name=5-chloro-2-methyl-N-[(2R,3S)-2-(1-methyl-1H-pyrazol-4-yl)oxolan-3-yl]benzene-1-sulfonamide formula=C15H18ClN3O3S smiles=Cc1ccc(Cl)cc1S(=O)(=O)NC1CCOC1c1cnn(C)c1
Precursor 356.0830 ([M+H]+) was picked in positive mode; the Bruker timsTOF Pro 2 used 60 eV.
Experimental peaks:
large (over 30%): 125.0159
medium (5 to 30%): 80.0500	83.0615	89.0389	90.0465	95.0610	98.9998	107.0611	109.0768	111.0560	119.0611	136.0870
small (up to 5%): 84.0448	93.0581	94.0659	105.0442	108.0693	109.0107	120.0689	121.0639
